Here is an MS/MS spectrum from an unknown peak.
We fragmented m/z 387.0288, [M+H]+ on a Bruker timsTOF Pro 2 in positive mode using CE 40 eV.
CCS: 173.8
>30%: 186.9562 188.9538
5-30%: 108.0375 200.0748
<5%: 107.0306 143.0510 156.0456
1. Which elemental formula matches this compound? C14H16BrFN4OS
2. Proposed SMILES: Cn1c(SCc2ccc(F)cc2Br)nnc1N1CCOCC1
